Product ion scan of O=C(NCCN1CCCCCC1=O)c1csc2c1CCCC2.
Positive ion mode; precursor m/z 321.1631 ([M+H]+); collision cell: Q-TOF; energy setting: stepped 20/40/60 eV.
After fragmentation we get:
strong (>30%): 139.124 [C8H15N2+] 165.037 [C9H9OS+]
medium (5-30%): 97.011 [C5H5S+] 103.055 137.042 [C8H9S+] 140.108 [C8H14NO+] 167.034 321.164 [C17H25N2O2S+]
weak (<5%): 77.039 [C6H5+] 91.055 135.027 [C8H7S+] 208.080 [C11H14NOS+]
CCS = 180.5
